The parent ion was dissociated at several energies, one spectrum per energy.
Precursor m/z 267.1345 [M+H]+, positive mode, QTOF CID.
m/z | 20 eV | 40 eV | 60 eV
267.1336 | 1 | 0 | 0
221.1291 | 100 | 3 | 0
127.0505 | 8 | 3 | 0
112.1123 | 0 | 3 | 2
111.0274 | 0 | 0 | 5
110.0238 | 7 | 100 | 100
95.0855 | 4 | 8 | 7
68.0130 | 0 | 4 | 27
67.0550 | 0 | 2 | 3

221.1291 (C12H17N2O2+) rules the low-energy spectrum, and 110.0238 (C5H4NO2+) rules the high-energy one.
Can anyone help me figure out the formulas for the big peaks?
221.1291 C12H17N2O2+; 110.0238 C5H4NO2+; 68.0130 C3H2NO+
Based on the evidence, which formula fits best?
C13H18N2O4
Proposed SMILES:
Cc1ocnc1C(=O)NC1(C(=O)O)CCC(C)CC1
Common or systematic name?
4-methyl-1-(5-methyl-1,3-oxazole-4-amido)cyclohexane-1-carboxylic acid
